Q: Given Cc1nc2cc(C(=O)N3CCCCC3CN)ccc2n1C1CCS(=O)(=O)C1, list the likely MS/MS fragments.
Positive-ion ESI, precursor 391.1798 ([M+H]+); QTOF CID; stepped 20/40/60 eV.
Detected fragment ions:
98.0969 = 4
131.0609 = 6
157.0765 = 5
159.0570 = 6
185.0723 = 23
249.0696 = 2
277.0654 = 100
282.1606 = 4
374.1547 = 22
391.1814 = 89
